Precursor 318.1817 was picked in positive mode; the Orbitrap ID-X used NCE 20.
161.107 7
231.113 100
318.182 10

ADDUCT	[M+H]+
NEUTRAL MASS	317.1739
FORMULA	C17H23N3O3
FRAGMENTS	231.113 C13H15N2O2+, 161.107 C10H13N2+
NEUTRAL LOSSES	C4H9NO (morpholine) to 231.113
GROUPS	amide; lactam; aniline nitrogen; benzene ring; morpholine
SMILES	CC1(C)Nc2ccccc2N(CCC(=O)N2CCOCC2)C1=O
NAME	3,3-dimethyl-1-[3-(4-morpholinyl)-3-oxopropyl]-3,4-dihydro-2(1H)-quinoxalinone
